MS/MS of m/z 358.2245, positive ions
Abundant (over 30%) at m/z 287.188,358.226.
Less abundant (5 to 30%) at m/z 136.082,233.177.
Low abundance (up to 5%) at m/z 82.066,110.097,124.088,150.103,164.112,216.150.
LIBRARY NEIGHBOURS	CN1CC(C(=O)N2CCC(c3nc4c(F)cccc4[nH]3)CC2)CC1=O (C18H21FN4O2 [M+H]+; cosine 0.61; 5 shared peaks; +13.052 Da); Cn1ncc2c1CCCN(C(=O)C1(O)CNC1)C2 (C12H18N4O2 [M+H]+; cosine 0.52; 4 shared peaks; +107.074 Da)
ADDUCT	[M+H]+
CANDIDATE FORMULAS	C13H33Cl2N7 (-0.6 ppm), C19H27N5O2 (+2.1 ppm), C17H32N3O3P (-2.5 ppm), C13H29F2N5O4 (-4.3 ppm); 29 CHNOPSFCl formulas within 10 ppm
FORMULA	C19H27N5O2
SMILES	CC(=O)N1CC(C(=O)N2C3CCC2CN(c2cc(C)nc(C)n2)CC3)C1
INSTRUMENT	Bruker timsTOF Pro 2
COLLISION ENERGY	stepped 20/40/60 eV
CCS	174.1
